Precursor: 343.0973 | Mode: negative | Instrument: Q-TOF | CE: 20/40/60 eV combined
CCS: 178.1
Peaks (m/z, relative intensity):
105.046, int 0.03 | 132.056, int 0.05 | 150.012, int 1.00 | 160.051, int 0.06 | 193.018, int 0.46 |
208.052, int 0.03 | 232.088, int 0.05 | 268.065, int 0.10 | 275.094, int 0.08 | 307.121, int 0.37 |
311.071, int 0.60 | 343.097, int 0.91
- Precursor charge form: [M-H]-
- Monoisotopic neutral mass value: 344.1040
- Top-ranked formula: C17H17ClN4O2
- MS2 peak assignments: 311.071 C16H12ClN4O-, 307.121 C17H15N4O2-, 275.094 C16H11N4O-, 193.018 C9H6ClN2O-, 150.012 C8H5ClN-
- Substructure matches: amide, methoxy, benzene ring, indole, pyrrolidine, imidazole, aryl chloride
- Proposed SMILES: COC1CC(c2ncc[nH]2)N(C(=O)c2[nH]c3ccccc3c2Cl)C1
